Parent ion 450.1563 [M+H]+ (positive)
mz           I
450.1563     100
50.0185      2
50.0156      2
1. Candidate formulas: C21H22F3N5OS (-1.5 ppm), C16H31ClF2N3O3PS (+2.2 ppm), C25H24ClN3O3 (-3.6 ppm), C17H33ClFNO5S2 (+3.9 ppm); 111 CHNOPSFCl formulas within 5 ppm
2. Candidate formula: C21H22F3N5OS
3. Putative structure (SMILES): C1CN(C(=O)c2ccc(C(F)(F)F)s2)CC12Nc1cccnc1N=C2NC1CCCC1
4. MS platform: Orbitrap ID-X
5. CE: NCE 20%
